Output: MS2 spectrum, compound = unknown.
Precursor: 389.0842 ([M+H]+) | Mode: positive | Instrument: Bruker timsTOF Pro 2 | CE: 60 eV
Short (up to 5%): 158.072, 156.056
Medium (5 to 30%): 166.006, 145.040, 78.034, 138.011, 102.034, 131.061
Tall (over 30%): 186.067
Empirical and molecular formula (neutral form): C18H17ClN4O2S. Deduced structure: Cc1c(C(=O)Nc2ccc(Cl)c(CS(C)=O)c2)cnn1-c1ccccn1.
